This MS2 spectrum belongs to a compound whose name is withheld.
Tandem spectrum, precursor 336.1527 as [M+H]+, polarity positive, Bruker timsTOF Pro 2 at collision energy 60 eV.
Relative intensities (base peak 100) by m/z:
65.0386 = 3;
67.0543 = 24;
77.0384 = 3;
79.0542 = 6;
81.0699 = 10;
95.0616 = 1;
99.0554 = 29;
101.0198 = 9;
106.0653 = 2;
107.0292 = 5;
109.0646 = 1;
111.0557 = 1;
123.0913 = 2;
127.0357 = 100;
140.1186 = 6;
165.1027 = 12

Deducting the [M+H]+ adduct from the precursor gives 336.1527 - 1.0073 = 335.1454 Da.
45 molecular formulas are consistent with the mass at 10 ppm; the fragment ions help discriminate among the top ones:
C10H19F2N9S +0.6 ppm, 100%
C17H19F2N3O2 +2.7 ppm, 100%
C12H17F4N7 -8.2 ppm, 100%
Fragment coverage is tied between C17H19F2N3O2 and C12H17F4N7; the assignment is C17H19F2N3O2 (+2.7 ppm, RDBE 9).
Proposed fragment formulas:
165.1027 C9H13N2O+, loss of C8H7F2NO
140.1186 C7H14N3+, loss of C10H6F2O2
127.0357 C7H5F2+, loss of C10H15N3O2
99.0554 C4H7N2O+, loss of C13H13F2NO
81.0699 C6H9+, loss of C11H11F2N3O2
79.0542 C6H7+, loss of C11H13F2N3O2
67.0543 C5H7+, loss of C12H13F2N3O2
Substructure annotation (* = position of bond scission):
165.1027 *C1CCC(Cc2nnc(C)o2)C1
127.0357 *Cc1cccc(F)c1F
99.0554 *Cc1nnc(C)o1
81.0699 *CC1CCC(*)C1
Identification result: 2-(2,3-difluorophenyl)-N-[(1S,3R)-3-[(5-methyl-1,3,4-oxadiazol-2-yl)methyl]cyclopentyl]acetamide (C17H19F2N3O2) with SMILES Cc1nnc(CC2CCC(NC(=O)Cc3cccc(F)c3F)C2)o1.
